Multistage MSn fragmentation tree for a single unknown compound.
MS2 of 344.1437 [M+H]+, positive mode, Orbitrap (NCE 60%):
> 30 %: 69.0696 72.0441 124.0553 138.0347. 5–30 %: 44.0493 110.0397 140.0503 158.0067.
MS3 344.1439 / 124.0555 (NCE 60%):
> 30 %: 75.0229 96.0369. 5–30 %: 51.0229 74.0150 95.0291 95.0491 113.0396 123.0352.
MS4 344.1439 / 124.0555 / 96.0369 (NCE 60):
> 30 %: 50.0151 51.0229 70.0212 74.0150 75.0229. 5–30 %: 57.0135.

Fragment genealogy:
C15H23FN3O3S+, minus C8H16N2O3S gives C7H7FN+, minus CH2N gives C6H5F+
{"formula": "C15H22FN3O3S", "smiles": "CC1CC(NS(=O)(=O)c2cc(F)ccc2NCC(=O)N(C)C)C1"}
